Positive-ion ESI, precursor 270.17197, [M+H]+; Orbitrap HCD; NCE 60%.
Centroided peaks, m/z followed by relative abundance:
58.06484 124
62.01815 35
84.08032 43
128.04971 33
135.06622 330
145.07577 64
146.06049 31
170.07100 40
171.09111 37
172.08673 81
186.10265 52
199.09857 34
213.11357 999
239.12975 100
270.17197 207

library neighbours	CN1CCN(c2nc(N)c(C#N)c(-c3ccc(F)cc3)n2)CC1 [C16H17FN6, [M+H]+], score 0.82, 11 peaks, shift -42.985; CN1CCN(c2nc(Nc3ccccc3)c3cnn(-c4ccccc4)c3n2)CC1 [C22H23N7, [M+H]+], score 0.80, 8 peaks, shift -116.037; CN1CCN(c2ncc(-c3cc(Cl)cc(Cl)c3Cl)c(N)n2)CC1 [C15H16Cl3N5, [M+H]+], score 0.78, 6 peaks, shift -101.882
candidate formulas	C12H20FN5O (-1.8 ppm), C15H19N5 (+2.4 ppm), C11H24FNO5 (+3.1 ppm), C14H24ClN3 (-4.4 ppm); 5 CHNOPSFCl formulas within 5 ppm
formula	C15H19N5
neutral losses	CH5N (methylamine) to 239.12975
groups	tertiary amine; benzene ring; piperazine; pyrimidine
smiles	CN1CCN(c2cc(-c3ccccc3)nc(N)n2)CC1
